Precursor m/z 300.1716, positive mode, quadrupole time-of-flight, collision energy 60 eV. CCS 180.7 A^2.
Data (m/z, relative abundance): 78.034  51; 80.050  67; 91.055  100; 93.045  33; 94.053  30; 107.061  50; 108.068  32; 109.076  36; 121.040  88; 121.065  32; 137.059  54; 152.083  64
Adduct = [M+H]+
Neutral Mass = 299.1634
Formula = C17H21N3O2
Precursor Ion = C17H22N3O2+
Fragments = 152.083 C7H10N3O+; 121.040 C6H5N2O+; 109.076 C6H9N2+; 107.061 C6H7N2+; 93.045 C5H5N2+; 91.055 C7H7+; 80.050 C5H6N+; 78.034 C5H4N+
Rdbe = 9
Groups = amide; methoxy; benzene ring; pyridine
Name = N-[1-(2-methoxyphenyl)propyl]-2-(methylamino)pyridine-4-carboxamide
Smiles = CCC(NC(=O)c1ccnc(NC)c1)c1ccccc1OC
